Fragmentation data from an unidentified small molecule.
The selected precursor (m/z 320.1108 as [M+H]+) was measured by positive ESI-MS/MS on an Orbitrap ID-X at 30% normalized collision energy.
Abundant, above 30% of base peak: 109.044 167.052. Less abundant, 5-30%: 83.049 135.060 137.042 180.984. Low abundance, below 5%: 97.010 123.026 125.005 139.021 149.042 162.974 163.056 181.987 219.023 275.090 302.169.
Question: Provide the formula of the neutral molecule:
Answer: C17H18FNO2S
Question: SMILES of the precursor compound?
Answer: O=C(NCc1ccc(F)cc1)C1(c2cccs2)CCOCC1
